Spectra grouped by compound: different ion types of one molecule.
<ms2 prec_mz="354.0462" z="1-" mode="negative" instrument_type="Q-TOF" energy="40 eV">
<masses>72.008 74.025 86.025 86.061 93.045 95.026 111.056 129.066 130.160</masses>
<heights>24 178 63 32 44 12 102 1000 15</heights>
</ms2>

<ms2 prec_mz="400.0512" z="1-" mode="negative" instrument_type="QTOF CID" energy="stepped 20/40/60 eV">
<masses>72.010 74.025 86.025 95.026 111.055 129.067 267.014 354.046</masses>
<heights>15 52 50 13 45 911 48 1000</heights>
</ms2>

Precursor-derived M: 355.0535 from 354.0462 as [M-H]-; 355.0530 from 400.0512 as [M+HCOO]-.
{"formula": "C14H18BrN3O3", "fragments": "from the [M-H]- precursor, 129.066 C5H9N2O2-; 111.056 C5H7N2O-; 93.045 C5H5N2-; 86.025 C3H4NO2-; 74.025 C2H4NO2-", "smiles": "CC(NC(=O)N1CCOC(C(N)=O)C1)c1ccc(Br)cc1"}
